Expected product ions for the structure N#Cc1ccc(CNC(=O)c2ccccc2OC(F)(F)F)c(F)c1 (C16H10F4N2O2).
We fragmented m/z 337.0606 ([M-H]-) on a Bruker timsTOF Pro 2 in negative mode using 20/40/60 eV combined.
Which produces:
big peaks: 84.991 [CF3O-] 127.030 [C8H3N2-]
mid-size peaks: 100.019 [C7H2N-] 120.025 [C7H3FN-] 155.025 [C9H3N2O-] 175.032 [C9H4FN2O-] 231.057 317.053 [C16H8F3N2O2-]
